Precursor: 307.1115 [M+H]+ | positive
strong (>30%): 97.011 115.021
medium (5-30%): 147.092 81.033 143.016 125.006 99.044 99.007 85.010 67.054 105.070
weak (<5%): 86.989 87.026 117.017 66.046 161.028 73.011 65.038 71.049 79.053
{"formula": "C15H18N2O3S", "precursor_ion": "C15H19N2O3S+", "smiles": "C1CCS(=O)(=O)C1Cc1nc(-c2ccc(CC)cc2)no1", "instrument": "Bruker timsTOF Pro 2", "collision_energy": "40 eV", "ccs": "170.2"}
